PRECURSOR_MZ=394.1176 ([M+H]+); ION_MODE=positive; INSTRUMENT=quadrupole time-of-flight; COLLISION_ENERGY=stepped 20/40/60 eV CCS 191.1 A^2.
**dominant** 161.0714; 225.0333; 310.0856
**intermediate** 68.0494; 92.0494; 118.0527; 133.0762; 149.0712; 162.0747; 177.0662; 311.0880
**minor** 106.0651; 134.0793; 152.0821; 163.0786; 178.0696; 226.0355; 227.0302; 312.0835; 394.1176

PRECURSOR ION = C16H20N5O5S+
FORMULA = C16H19N5O5S
SMILES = Cc1noc(C2CC(O)CN2S(=O)(=O)c2ccc3c(c2)n(C)c(=O)n3C)n1
